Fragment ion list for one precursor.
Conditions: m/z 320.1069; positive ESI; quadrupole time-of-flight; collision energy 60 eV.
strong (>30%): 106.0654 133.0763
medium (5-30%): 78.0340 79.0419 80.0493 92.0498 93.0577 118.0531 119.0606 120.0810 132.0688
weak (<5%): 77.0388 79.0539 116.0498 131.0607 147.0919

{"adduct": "[M+H]+", "neutral_mass": "319.0991", "precursor_ion": "C15H18N3O3S+", "fragments": "133.0763 C8H9N2+, 132.0688 C8H8N2+, 93.0577 C6H7N+, 92.0498 C6H6N+, 79.0419 C5H5N+", "formula": "C15H17N3O3S", "rdbe": "9", "groups": "methoxy; sulfonamide; pyridine", "smiles": "COc1ccc(S(=O)(=O)N(Cc2cccnc2)C2CC2)cn1"}
